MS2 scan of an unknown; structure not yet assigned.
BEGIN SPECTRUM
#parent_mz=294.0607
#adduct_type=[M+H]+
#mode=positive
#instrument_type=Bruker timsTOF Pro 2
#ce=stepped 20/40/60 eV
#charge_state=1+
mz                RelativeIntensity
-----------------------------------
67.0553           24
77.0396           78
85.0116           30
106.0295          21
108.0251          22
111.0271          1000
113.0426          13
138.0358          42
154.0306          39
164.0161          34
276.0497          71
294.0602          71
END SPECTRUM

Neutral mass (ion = [M+H]+): 294.0607 - 1.0073 = 293.0534 Da.
formula_candidates=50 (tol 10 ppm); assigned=C14H12FNO3S; error=+4.2 ppm; rdbe=9
Sub-formulas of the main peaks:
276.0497 C14H11FNO2S+, loss of water (H2O)
154.0306 C7H5FNO2+, loss of C7H8OS
138.0358 C7H5FNO+, loss of C7H8O2S
Substructures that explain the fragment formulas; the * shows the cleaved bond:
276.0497 *C(=O)c1ccc(F)c(NC(=O)C(C)c2ccsc2)c1
154.0306 *Nc1cc(C(=O)O)ccc1F
Assigned: 4-fluoro-3-[2-(thiophen-3-yl)propanamido]benzoic acid / C14H12FNO3S / CC(C(=O)Nc1cc(C(=O)O)ccc1F)c1ccsc1
